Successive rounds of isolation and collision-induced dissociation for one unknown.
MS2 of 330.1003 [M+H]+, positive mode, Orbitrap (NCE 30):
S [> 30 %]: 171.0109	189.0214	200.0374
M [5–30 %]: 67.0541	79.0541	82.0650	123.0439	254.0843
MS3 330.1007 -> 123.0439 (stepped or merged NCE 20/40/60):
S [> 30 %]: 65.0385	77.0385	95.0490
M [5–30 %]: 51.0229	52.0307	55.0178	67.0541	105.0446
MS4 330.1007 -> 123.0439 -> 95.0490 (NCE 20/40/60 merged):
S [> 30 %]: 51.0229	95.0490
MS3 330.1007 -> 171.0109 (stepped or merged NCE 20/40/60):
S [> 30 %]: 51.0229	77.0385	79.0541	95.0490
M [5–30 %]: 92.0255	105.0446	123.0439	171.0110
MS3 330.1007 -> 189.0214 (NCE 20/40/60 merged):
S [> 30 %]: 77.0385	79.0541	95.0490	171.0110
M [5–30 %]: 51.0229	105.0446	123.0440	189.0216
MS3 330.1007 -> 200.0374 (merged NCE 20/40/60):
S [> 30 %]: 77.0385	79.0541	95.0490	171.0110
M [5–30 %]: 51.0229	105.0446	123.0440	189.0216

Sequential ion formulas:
C14H20NO6S+ -(C7H13NO4S)-> C7H7O2+ -(CO)-> C6H7O+
C14H20NO6S+ -(C7H13NO3)-> C7H7O3S+
C14H20NO6S+ -(C7H11NO2)-> C7H9O4S+
C14H20NO6S+ -(C6H10O3)-> C8H10NO3S+
formula: C14H19NO6S
smiles: COc1ccccc1S(=O)(=O)N1CCC(OCC(=O)O)CC1
